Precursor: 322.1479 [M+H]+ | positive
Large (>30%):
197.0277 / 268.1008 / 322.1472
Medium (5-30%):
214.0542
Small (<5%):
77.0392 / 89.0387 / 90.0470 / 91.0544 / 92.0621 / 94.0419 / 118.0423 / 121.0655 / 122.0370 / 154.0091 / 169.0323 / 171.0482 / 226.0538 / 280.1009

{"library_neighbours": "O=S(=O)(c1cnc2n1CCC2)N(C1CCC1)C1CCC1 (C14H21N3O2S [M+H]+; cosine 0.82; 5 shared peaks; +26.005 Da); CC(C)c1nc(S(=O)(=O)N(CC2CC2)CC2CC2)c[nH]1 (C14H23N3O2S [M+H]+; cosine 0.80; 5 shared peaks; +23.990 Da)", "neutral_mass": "321.1399", "formula": "C17H23NO3S", "smiles": "Cc1ccc(C(=O)N(C2CCC2)C2CCC2)cc1S(C)(=O)=O", "instrument": "Bruker timsTOF Pro 2", "collision_energy": "stepped 20/40/60 eV", "ccs": "177.3"}
